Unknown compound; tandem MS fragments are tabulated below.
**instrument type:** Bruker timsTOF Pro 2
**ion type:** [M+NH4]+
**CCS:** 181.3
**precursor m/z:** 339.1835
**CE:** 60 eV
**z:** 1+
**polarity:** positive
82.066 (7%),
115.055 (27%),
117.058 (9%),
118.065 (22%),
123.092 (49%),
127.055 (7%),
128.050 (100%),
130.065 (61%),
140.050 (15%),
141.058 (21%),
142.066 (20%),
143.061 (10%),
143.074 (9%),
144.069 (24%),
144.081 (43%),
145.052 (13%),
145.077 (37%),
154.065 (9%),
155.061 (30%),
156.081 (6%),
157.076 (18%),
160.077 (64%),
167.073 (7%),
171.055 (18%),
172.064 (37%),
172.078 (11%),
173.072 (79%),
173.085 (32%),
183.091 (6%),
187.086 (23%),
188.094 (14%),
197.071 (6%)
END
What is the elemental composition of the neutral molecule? C16H23N3O2S
SMILES: c1cc(C#N)ccc1C(C)N(CC)CCN1CCCS1(=O)=O
